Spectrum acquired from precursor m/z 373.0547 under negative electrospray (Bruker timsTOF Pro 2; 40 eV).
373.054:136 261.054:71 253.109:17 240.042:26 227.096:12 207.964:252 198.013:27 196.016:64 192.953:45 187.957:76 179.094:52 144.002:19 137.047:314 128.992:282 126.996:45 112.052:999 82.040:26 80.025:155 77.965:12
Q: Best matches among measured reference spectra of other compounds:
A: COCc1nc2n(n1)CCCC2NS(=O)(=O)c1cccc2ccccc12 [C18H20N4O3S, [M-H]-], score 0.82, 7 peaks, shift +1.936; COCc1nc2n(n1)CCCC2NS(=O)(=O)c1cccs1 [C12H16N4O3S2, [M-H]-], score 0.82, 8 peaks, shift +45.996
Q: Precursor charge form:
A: [M-H]-
Q: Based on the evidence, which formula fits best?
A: C14H16ClFN4O3S
Q: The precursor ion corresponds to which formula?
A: C14H15ClFN4O3S-
Q: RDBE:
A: 8
Q: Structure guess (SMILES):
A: COCc1nc2n(n1)CCCC2NS(=O)(=O)c1cccc(Cl)c1F
Q: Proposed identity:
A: 3-chloro-2-fluoro-N-[2-(methoxymethyl)-5H,6H,7H,8H-[1,2,4]triazolo[1,5-a]pyridin-8-yl]benzene-1-sulfonamide
